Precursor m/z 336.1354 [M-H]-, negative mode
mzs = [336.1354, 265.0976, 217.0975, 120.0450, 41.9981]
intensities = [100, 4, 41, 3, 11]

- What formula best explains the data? C19H19N3O3
- Structure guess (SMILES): O=C1CCN(C(=O)c2ccc(C(=O)Nc3ccccc3)cc2)CCN1
- Which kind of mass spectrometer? Orbitrap ID-X
- Energy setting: stepped or merged NCE 20/45/60
